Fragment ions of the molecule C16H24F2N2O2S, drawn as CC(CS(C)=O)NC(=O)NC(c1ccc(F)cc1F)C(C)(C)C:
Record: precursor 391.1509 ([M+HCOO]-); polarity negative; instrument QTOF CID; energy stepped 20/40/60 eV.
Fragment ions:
[145.044, 6] C5H9N2OS-;[221.109, 60] C12H14FN2O-;[224.089, 2] C12H12F2NO-;[241.116, 15] C12H15F2N2O-;[281.148, 11] C15H19F2N2O-;[325.139, 23] C16H22FN2O2S-;[345.145, 100] C16H23F2N2O2S-;[391.150, 26]
